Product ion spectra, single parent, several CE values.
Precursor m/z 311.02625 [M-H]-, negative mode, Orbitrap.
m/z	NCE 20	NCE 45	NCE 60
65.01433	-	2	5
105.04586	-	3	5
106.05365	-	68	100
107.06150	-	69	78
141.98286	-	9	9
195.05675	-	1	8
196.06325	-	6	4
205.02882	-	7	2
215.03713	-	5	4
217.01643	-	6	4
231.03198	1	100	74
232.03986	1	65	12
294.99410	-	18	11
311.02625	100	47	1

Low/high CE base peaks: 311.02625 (C13H12ClN2O3S-) / 106.05365 (C6H6N2-).
Q: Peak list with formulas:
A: 294.99410 C12H8ClN2O3S-, 107.06150 C6H7N2-, 106.05365 C6H6N2-
Q: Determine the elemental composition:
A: C13H13ClN2O3S
Q: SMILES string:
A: COc1ccc(Cl)cc1S(=O)(=O)Nc1ccnc(C)c1
